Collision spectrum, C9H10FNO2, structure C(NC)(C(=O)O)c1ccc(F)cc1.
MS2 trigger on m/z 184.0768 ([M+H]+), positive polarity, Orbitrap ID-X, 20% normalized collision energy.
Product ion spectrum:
strong (>30%): 125.0396 [C7H6FO+] 153.0345 [C8H6FO2+]
medium (5-30%): 138.0713 [C8H9FN+] 184.0769 [C9H11FNO2+]
weak (<5%): 97.0447 [C6H6F+]
